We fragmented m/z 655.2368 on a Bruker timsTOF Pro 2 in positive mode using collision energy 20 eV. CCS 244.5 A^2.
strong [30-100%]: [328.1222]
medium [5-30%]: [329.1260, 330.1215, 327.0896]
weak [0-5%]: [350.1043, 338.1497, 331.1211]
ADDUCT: [2M+H]+
FORMULA: C15H21NO5S
PRECURSOR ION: C30H43N2O10S2+
FRAGMENTS: 328.1222 C15H22NO5S+
